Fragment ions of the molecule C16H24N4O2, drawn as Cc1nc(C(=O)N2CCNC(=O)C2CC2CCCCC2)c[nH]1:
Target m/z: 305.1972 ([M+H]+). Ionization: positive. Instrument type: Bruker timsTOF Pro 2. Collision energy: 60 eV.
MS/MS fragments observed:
Masse 81.045, Int. 0.244 C4H5N2+; Masse 108.056, Int. 0.744 C5H6N3+
Masse 109.040, Int. 1.000 C5H5N2O+; Masse 152.082, Int. 0.112 C7H10N3O+
Collision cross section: 178.9
